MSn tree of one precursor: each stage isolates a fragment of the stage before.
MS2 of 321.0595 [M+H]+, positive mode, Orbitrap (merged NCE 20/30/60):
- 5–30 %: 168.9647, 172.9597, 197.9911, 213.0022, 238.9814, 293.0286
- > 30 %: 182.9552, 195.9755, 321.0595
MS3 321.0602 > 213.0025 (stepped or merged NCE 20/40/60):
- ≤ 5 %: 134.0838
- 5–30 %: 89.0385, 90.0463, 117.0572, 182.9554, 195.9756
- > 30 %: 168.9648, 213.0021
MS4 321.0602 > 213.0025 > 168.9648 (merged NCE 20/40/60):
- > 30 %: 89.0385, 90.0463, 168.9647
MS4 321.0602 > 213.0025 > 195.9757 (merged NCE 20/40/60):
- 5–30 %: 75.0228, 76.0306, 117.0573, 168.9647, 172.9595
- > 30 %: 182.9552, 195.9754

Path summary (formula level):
C15H18BrN2O+ -(C7H8O)-> C8H10BrN2+ -(CH4N2)-> C7H6Br+
C15H18BrN2O+ -(C7H8O)-> C8H10BrN2+ -(H3N)-> C8H7BrN+
{"formula": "C15H17BrN2O", "smiles": "CC(=NNC(=O)C1CC12CCC2)c1ccc(Br)cc1"}
